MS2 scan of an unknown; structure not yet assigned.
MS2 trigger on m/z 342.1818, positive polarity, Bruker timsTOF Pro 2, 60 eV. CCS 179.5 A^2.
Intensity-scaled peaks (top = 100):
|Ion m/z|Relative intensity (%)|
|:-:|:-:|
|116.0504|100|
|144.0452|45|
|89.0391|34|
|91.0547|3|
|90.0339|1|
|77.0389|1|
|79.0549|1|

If [M+H]+ is correct, the neutral compound is 342.1818 - 1.0073 = 341.1745 Da.
Mass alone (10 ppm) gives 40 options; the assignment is C19H23N3O3, error +1.7 ppm, RDBE 10.
How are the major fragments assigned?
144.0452 C9H6NO+, loss of C10H18N2O2
116.0504 C8H6N+, loss of C11H18N2O3
89.0391 C7H5+, loss of C12H19N3O3
Q: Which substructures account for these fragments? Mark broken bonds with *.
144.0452 *C(=O)c1cccc(C#N)c1C
116.0504 *c1cccc(C#N)c1C
89.0391 *c1cccc(*)c1C
ID: Cc1c(C#N)cccc1C(=O)N1CCC(C2CCC(C(N)=O)O2)CC1  FORMULA: C19H23N3O3
